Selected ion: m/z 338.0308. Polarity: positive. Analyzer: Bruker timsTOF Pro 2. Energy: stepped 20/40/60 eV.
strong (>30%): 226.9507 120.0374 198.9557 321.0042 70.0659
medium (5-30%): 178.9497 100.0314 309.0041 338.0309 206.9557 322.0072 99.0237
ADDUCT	[M+H]+
NEUTRAL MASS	337.0226
PRECURSOR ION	C14H14BrFN3O+
FRAGMENTS	321.0042 C14H11BrFN2O+; 309.0041 C13H11BrFN2O+; 198.9557 C8H5BrF+; 120.0374 C8H5F+; 70.0659 C4H8N+
NEUTRAL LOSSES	H3N (ammonia) to 321.0042
FORMULA	C14H13BrFN3O
RDBE	9
GROUPS	primary amine; benzene ring; aryl fluoride; aryl bromide
SMILES	C(=Cc1cc(Br)ccc1F)c1nc(C2(N)CCC2)no1
